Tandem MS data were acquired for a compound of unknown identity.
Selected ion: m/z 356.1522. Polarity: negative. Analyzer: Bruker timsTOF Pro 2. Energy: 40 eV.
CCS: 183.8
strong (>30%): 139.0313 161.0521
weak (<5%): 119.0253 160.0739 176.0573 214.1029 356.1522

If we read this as [M-H]-, the neutral should be 356.1522 + 1.0073 = 357.1595 Da.
Mass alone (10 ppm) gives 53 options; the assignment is C18H20FN5O2, error -1.8 ppm, RDBE 11.
Main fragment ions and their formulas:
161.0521 C9H6FN2-, loss of C9H13N3O2
139.0313 C6H4FN2O-, loss of C12H15N3O
Pieces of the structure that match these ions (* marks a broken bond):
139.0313 *NC(=O)c1ccc(F)cn1
Everything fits Cn1nccc1C1C(NC(=O)c2ccc(F)cn2)CCC(=O)N1C1CC1, a C18H20FN5O2 molecule.
